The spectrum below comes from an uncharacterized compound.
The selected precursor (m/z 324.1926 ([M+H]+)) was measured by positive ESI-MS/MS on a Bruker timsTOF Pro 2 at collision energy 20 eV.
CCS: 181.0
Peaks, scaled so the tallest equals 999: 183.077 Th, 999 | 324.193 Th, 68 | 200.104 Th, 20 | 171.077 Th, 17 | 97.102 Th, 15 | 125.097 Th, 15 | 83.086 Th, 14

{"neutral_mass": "323.1845", "precursor_ion": "C16H26N3O4+", "fragments": "183.077 C8H11N2O3+", "formula": "C16H25N3O4", "rdbe": "6", "groups": "amide, methoxy, pyrimidine", "smiles": "COCCn1cc(CNC(=O)CC2(C)CCCC2)c(=O)[nH]c1=O"}
